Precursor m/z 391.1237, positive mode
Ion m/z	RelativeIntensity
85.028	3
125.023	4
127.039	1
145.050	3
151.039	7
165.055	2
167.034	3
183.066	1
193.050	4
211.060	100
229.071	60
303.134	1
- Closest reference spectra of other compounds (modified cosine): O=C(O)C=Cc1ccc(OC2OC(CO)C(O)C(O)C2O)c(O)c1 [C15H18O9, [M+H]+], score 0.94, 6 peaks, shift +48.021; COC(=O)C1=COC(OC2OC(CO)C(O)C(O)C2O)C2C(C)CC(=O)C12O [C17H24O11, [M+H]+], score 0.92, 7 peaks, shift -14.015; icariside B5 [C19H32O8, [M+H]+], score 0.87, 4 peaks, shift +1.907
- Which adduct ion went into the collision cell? [M+H]+
- Which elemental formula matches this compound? C16H22O11
- Elucidated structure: O1C(CO)C(O)C(O)C(O)C1OC1OC=C(C(=O)O)C2CC(=O)OC(C)C12
- MS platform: Orbitrap ID-X
- CE: NCE 20%
